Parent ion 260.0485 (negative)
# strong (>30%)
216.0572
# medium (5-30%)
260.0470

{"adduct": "[M-H]-", "formula": "C14H12ClNO2", "class": "Benzene and substituted derivatives / Benzoic acids and derivatives", "smiles": "Cc1c(Cl)cccc1Nc1ccccc1C(=O)O", "name": "tolfenamic acid", "instrument": "Orbitrap ID-X", "collision_energy": "NCE 30"}
